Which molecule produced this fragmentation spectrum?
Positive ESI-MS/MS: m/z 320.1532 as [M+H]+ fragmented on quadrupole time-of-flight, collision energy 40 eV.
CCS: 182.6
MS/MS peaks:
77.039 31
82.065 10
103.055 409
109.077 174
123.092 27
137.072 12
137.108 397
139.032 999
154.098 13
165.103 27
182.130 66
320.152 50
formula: C17H22ClN3O
smiles: CCn1nc(C)c(CC(=O)NC(C)c2ccc(Cl)cc2)c1C
name: N-[(1S)-1-(4-chlorophenyl)ethyl]-2-(1-ethyl-3,5-dimethyl-1H-pyrazol-4-yl)acetamide
